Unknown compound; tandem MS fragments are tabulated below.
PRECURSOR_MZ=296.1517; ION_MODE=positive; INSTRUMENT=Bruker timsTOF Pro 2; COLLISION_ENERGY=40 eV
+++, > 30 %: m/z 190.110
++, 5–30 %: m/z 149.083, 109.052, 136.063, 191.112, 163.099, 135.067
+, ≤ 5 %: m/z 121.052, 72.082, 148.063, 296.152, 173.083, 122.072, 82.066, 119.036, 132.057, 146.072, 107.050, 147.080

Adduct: [M+H]+
What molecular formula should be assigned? C16H17N5O
In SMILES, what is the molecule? c1cccc2c1CN(c1ncnc3[nH]ncc13)CC(C)(C)O2
Q: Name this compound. 2,2-dimethyl-4-{1H-pyrazolo[3,4-d]pyrimidin-4-yl}-2,3,4,5-tetrahydro-1,4-benzoxazepine
